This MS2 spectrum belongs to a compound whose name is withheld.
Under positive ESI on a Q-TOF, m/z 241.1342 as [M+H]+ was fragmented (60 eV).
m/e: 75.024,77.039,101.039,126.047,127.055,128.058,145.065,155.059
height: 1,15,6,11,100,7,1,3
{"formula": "C15H16N2O", "smiles": "O=C(c1ccc2ccccc2c1)N1CCNCC1"}
